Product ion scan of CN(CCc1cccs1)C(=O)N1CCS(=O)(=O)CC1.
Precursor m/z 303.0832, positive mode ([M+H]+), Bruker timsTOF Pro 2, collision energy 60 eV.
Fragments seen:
65.0419(4)
67.0542(33)
70.0297(12) = C3H4NO+
77.0392(49)
85.0109(7) = C4H5S+
97.0111(6) = C5H5S+
109.0140(3)
111.0272(100) = C6H7S+
113.0204(7)
